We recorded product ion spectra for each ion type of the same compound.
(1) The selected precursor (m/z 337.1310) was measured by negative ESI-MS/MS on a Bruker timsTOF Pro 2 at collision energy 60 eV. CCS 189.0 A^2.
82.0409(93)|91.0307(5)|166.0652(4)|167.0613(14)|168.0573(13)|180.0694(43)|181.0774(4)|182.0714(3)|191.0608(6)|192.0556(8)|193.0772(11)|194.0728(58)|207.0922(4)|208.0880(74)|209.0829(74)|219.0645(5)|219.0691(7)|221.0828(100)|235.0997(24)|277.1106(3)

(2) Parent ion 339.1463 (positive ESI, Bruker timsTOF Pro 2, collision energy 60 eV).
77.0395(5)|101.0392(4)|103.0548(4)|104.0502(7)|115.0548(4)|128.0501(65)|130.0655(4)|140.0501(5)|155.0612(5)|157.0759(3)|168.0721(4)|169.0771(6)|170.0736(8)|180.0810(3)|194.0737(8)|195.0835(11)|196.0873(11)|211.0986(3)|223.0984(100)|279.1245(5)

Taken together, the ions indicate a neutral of 338.1383 from 337.1310 as [M-H]-; 338.1390 from 339.1463 as [M+H]+.
1. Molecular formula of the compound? C18H18N4O3
2. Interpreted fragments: from the [M-H]- precursor, 235.0997 C14H11N4-, 221.0828 C13H9N4-, 209.0829 C12H9N4-, 208.0880 C13H10N3-, 194.0728 C12H8N3-
3. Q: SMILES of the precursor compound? n1c(-c2ccccc2)cc(N2CCC(OC)(C(=O)O)C2)n2nccc12
